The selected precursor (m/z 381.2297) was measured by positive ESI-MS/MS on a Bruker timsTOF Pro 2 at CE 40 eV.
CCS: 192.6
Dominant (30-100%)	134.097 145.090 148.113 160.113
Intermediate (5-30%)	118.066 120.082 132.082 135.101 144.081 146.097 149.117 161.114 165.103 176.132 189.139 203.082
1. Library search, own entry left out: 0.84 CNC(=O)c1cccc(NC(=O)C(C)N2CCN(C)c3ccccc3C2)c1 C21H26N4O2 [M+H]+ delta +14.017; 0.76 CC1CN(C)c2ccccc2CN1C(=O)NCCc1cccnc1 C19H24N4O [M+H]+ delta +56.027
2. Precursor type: [M+H]+
3. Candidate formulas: C21H33ClN2O2 (-1.7 ppm), C22H28N4O2 (+3.1 ppm), C14H33ClN8S (-3.5 ppm), C17H28F4N4O (+6.6 ppm), C19H29F5N2 (-7.0 ppm); 41 CHNOPSFCl formulas within 10 ppm
4. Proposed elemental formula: C22H28N4O2
5. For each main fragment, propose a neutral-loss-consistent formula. 189.139 C12H17N2+; 176.132 C11H16N2+; 160.113 C11H14N+; 148.113 C10H14N+; 146.097 C10H12N+; 145.090 C10H11N+; 134.097 C9H12N+; 120.082 C8H10N+
6. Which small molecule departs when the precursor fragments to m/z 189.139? C10H12N2O2
7. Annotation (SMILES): N(C)(C)C(=O)c1cccc(NC(=O)CN2Cc3ccccc3N(C)CC2C)c1
8. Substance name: 3-[2-(1,3-dimethyl-2,3,4,5-tetrahydro-1H-1,4-benzodiazepin-4-yl)acetamido]-N,N-dimethylbenzamide
